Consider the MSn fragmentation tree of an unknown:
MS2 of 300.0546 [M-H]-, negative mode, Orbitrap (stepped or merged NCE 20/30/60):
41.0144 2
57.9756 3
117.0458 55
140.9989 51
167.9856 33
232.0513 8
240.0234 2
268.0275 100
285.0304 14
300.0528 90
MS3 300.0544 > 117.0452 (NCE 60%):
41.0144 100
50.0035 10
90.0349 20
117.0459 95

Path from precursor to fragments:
C15H11ClN3O2- -(C8H6ClNO2)-> C7H5N2-
Formula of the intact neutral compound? C15H12ClN3O2. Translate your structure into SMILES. COc1ccc(Cl)cc1NC(=O)c1n[nH]c2ccccc12.
